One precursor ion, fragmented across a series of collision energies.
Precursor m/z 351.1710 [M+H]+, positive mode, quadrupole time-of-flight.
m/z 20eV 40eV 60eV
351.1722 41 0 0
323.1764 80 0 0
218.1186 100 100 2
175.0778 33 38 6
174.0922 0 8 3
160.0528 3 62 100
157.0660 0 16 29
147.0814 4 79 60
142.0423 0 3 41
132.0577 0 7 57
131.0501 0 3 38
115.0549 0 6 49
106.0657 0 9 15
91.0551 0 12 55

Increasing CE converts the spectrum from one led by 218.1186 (C13H16NO2+) to one led by 160.0528 (C10H8O2+).
{"fragments": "323.1764 C20H23N2O2+; 218.1186 C13H16NO2+; 175.0778 C11H11O2+; 160.0528 C10H8O2+; 157.0660 C11H9O+; 147.0814 C10H11O+; 142.0423 C10H6O+; 132.0577 C9H8O+", "formula": "C21H22N2O3", "smiles": "COc1ccc(C2CC2C(=O)N2CCNC(=O)C2c2ccccc2)cc1"}
